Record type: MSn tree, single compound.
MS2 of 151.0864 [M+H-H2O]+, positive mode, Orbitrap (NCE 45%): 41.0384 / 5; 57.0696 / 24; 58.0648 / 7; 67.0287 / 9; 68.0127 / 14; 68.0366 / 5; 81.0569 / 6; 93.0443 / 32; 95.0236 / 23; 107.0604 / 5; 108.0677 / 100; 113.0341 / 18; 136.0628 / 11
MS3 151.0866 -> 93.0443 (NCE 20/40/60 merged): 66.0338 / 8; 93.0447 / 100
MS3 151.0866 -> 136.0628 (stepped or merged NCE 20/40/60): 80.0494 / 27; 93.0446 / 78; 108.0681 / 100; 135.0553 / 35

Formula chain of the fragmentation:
C8H11N2O+ -(C3H6O)-> C5H5N2+
C8H11N2O+ -(CH3)-> C7H8N2O+
1. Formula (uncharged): C8H12N2O2
2. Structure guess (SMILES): CC(C)(C)c1[nH]cnc1C(=O)O
